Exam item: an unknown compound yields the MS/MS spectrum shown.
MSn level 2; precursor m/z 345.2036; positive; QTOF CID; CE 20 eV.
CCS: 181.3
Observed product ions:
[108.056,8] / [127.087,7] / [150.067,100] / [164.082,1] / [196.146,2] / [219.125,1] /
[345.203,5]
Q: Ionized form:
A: [M+H]+
Q: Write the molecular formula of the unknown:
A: C17H24N6O2
Q: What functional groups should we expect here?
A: amide, methoxy, pyrrolidine, pyrazole, pyrimidine
Q: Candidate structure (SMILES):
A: COc1c(C2CCCN2C(=O)CCNc2ncccn2)c(C)nn1C
